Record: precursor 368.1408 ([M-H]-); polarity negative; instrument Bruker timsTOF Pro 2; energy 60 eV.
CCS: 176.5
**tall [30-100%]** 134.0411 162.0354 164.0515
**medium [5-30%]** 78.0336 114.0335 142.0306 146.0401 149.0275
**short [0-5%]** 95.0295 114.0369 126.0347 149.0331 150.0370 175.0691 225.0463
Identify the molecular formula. C20H20FN3O3. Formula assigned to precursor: C20H19FN3O3-. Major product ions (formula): 164.0515 C9H7FNO-, 146.0401 C9H5FN-, 134.0411 C8H5FN-, 114.0335 C8H4N-, 78.0336 C5H4N-. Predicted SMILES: CN(C(=O)C1CC(=O)Nc2cc(F)ccc21)C1CCOC1c1cccnc1.
